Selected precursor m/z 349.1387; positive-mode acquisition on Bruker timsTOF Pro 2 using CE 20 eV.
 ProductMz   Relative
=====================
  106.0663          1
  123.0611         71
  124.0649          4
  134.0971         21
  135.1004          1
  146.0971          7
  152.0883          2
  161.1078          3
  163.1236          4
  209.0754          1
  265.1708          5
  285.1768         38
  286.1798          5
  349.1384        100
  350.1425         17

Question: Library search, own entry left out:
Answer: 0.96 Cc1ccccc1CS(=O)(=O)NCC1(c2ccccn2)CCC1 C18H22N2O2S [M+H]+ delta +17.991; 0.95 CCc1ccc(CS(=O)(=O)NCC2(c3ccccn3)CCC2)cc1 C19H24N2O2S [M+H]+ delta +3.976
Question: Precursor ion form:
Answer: [M+H]+
Question: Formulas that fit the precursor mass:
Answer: C18H21FN2O2S (+1.9 ppm), C15H19F3N2O4 (+5.0 ppm), C18H16N6O2 (-5.9 ppm), C19H22FO3P (+6.8 ppm); 86 CHNOPSFCl formulas within 10 ppm
Question: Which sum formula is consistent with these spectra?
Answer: C18H21FN2O2S
Question: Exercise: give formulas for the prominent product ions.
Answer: 123.0611 C8H8F+
Question: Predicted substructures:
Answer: sulfonamide; benzene ring; pyridine; aryl fluoride
Question: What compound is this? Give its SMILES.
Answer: Cc1ccc(CS(=O)(=O)NCC2(c3ccccn3)CCC2)c(F)c1
